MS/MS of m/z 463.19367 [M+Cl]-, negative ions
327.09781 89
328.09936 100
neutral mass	428.2246
formula	C23H32N4O2S
rdbe	10
smiles	COCCCNC(=O)C1CCN(c2ccc(Sc3ccc(C(C)C)cc3)nn2)CC1
name	N-(3-METHOXYPROPYL)-1-(6-{[4-(PROPAN-2-YL)PHENYL]SULFANYL}PYRIDAZIN-3-YL)PIPERIDINE-4-CARBOXAMIDE
instrument	Orbitrap ID-X
collision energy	NCE 20%
